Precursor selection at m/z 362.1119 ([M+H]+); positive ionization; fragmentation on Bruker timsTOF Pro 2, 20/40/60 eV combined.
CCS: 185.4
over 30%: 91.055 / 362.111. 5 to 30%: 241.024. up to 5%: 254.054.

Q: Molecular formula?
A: C18H14F3N3O2
Q: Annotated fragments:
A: 254.054 C11H7F3N3O+, 241.024 C10H4F3N2O2+
Q: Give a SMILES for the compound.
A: CN(Cc1ccccc1)C(=O)c1ccc(-c2noc(C(F)(F)F)n2)cc1
